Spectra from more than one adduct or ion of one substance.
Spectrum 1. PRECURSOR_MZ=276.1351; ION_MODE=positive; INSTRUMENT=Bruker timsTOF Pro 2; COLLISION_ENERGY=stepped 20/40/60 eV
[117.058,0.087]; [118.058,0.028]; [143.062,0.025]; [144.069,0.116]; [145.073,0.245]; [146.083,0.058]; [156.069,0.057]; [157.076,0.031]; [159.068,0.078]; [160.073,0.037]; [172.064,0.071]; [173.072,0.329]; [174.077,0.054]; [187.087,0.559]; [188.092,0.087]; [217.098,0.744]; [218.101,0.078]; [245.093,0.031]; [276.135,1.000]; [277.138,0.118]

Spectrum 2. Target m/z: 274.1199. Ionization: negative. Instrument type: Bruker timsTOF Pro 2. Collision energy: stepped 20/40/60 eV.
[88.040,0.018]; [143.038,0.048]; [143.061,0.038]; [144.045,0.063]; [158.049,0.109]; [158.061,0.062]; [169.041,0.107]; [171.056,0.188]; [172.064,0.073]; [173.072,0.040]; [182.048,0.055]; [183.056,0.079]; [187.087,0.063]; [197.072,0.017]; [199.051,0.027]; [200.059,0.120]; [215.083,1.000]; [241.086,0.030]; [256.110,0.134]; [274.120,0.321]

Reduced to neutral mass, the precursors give 275.1278 from 276.1351 as [M+H]+, 275.1272 from 274.1199 as [M-H]-.
Give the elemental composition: C14H17N3O3. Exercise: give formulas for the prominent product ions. from the [M-H]- precursor, 256.110 C14H14N3O2-, 215.083 C12H11N2O2-, 200.059 C11H8N2O2-, 171.056 C10H7N2O-, 158.049 C9H6N2O-. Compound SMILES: CNC(=O)C(O)CNc1ccnc2ccc(OC)cc12. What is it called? 2-hydroxy-3-[(6-methoxyquinolin-4-yl)amino]-N-methylpropanamide.
